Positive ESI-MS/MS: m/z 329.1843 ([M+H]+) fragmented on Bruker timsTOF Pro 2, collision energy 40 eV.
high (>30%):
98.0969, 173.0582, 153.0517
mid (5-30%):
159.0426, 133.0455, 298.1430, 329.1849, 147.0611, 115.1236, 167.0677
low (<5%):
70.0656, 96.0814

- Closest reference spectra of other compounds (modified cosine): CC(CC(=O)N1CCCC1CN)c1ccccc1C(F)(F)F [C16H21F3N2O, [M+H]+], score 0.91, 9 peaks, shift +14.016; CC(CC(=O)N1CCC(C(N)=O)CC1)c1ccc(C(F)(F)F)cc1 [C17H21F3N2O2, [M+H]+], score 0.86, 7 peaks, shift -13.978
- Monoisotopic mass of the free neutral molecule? 328.1762
- Which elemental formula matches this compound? C17H23F3N2O
- Annotate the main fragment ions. 298.1430 C16H19F3NO+; 173.0582 C9H8F3+; 159.0426 C8H6F3+; 115.1236 C6H15N2+; 98.0969 C6H12N+; 96.0814 C6H10N+; 70.0656 C4H8N+
- Which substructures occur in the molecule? amide, tertiary amine, benzene ring, piperidine, trifluoromethyl
- Which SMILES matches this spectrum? CC(CC(=O)NC1CCN(C)CC1)c1ccccc1C(F)(F)F
